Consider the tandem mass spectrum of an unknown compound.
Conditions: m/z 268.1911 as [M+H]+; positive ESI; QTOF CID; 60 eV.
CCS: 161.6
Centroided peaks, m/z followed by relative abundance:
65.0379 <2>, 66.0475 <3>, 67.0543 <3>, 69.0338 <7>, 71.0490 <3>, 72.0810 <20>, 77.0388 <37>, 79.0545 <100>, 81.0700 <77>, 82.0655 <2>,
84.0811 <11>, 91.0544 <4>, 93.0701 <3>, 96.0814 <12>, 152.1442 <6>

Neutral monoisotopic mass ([M+H]+): 268.1911 - 1.0073 = 267.1838 Da
Tolerance 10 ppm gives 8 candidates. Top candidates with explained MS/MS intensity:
C8H25N7OS -1.1 ppm, 12%
C15H25NO3 +1.4 ppm, 100%
C9H26N5O2P +5.3 ppm, 13%
C8H22FN7O2 +7.2 ppm, 13%
C13H22FN5 -7.9 ppm, 100%
Coverage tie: C15H25NO3 and C13H22FN5. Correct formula C15H25NO3, mass error +1.4 ppm, RDBE 4.
Key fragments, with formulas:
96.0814 C6H10N+, loss of C9H16O3
81.0700 C6H9+, loss of C9H17NO3
79.0545 C6H7+, loss of C9H19NO3
77.0388 C6H5+, loss of C9H21NO3
72.0810 C4H10N+, loss of C11H16O3
Each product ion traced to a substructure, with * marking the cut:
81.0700 *CC1(*)CCCC1
79.0545 *CC1(*)CCCC1
The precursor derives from 7,7-dimethyl-9-(oxolane-3-carbonyl)-6-oxa-9-azaspiro[4.5]decane (C15H25NO3), SMILES C1(C(=O)N2CC(C)(C)OC3(CCCC3)C2)CCOC1.
